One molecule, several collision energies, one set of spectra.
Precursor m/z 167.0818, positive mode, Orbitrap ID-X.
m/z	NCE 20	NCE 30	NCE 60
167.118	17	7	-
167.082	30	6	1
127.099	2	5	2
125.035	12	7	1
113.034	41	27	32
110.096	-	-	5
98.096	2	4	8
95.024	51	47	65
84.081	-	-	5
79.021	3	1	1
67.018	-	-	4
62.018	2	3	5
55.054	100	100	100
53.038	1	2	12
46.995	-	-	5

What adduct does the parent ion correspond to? [M+H]+
Determine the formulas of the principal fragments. 125.035 C5H5N2O2+, 113.034 C4H5N2O2+, 95.024 C4H3N2O+, 55.054 C4H7+, 53.038 C4H5+
Which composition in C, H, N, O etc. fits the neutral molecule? C8H10N2O2
What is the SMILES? O=C(O)c1ccnn1CC1CC1
Compound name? 1-(cyclopropylmethyl)-1H-pyrazole-5-carboxylic acid
